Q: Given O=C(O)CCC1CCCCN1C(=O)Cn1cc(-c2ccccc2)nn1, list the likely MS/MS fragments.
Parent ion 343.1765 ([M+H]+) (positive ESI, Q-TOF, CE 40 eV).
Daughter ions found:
m/z: 138.0922; 151.0399; 140.1076; 84.0812; 127.0994; 110.0974; 126.0924; 98.0973
INTENSITY: 100; 35; 34; 28; 25; 18; 17; 16
label: C8H12NO+; C8H7O3+; C8H14NO+; C5H10N+; -; C7H12N+; C7H12NO+; C6H12N+
